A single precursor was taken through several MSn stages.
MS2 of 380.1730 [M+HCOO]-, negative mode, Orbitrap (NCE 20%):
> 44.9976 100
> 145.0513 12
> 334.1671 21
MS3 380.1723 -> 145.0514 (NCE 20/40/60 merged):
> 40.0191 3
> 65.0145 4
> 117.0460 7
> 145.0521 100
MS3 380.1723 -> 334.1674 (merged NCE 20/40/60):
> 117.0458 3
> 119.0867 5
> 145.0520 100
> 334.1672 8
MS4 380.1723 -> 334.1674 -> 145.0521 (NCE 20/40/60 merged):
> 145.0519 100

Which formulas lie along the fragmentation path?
C20H22N5O3- -(C13H17NO3)-> C7H5N4-
C20H22N5O3- -(CH2O2)-> C19H20N5O- -(C12H15NO)-> C7H5N4-
FORMULA: C19H21N5O
SMILES: CCC(C(=O)NCCn1ccc(-c2cnccn2)n1)c1ccccc1
